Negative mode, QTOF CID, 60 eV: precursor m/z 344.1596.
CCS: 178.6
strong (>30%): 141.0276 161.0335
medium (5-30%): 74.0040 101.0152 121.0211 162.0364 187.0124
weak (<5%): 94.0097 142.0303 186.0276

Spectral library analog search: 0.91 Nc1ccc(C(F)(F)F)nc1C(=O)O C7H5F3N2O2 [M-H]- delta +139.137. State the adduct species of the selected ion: [M-H]-. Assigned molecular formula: C16H22F3N3O2. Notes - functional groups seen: alcohol; urea; pyridine; pyrrolidine; trifluoromethyl. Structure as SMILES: CC(C)CC1(CO)CCCN1C(=O)Nc1ccc(C(F)(F)F)nc1.
